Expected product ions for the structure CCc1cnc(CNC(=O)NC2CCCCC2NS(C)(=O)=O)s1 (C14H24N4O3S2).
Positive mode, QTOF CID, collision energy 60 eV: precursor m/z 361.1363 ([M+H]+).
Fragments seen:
79.0544, 4 <C6H7+>
81.0706, 11 <C6H9+>
82.0677, 3
97.0110, 3 <C5H5S+>
98.0970, 6 <C6H12N+>
99.0268, 53
126.0379, 100 <C6H8NS+>
141.1029, 3 <C7H13N2O+>
Collision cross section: 179.6
